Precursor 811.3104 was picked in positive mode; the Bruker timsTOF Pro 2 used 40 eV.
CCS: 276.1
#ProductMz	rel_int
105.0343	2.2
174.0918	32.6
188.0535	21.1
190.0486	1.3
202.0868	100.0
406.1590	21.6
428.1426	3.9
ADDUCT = [2M+H]+
NEUTRAL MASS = 405.1511
FORMULA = C23H23N3O2S
FRAGMENTS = 202.0868 C12H12NO2+; 188.0535 C11H10NS+; 174.0918 C11H12NO+
DIAGNOSTIC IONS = 105.0343 = benzoyl
SMILES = Cc1nc(-c2ccc(CNC(=O)C3CCCN3C(=O)c3ccccc3)cc2)cs1
